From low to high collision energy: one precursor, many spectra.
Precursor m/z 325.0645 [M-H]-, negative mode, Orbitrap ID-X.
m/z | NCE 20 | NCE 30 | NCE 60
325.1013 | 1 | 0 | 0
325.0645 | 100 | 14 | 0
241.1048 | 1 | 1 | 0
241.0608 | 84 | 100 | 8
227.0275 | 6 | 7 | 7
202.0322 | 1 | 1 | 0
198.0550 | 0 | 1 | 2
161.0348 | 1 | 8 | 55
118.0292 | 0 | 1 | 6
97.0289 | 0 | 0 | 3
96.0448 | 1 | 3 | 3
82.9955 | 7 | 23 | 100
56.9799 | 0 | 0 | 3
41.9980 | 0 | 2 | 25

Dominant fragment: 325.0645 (C17H13N2O3S-) at low energy, 82.9955 (C4H3S-) at high energy.
Question: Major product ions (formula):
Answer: 241.0608 C13H9N2O3-; 161.0348 C8H5N2O2-; 82.9955 C4H3S-; 41.9980 CNO-
Question: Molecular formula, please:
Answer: C17H14N2O3S
Question: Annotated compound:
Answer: N-(2-{[(2-furylmethyl)amino]carbonyl}phenyl)-2-thiophenecarboxamide
Question: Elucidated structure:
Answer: O=C(Nc1ccccc1C(=O)NCc1ccco1)c1cccs1
